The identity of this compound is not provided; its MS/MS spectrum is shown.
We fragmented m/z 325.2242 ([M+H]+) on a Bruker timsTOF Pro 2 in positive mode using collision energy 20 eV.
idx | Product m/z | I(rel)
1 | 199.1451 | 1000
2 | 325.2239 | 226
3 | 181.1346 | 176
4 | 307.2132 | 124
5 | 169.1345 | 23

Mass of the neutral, [M+H]+ basis: 325.2242 - 1.0073 = 324.2169 Da
Accurate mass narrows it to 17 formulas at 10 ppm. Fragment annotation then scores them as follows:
C9H28N10OS +0.3 ppm, 87%
C16H28N4O3 +2.4 ppm, 100%
C9H25FN10O2 +7.2 ppm, 100%
Equal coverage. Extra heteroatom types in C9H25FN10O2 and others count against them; C16H28N4O3 stands (+2.4 ppm, RDBE 5).
Assign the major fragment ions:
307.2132 C16H27N4O2+, loss of water (H2O)
199.1451 C10H19N2O2+, loss of C6H10N2O
181.1346 C10H17N2O+, loss of C6H12N2O2
We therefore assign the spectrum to C1CN(Cc2nc(CC(C)C)no2)CC(O)(CC(=O)N(C)C)C1, a compound of formula C16H28N4O3.
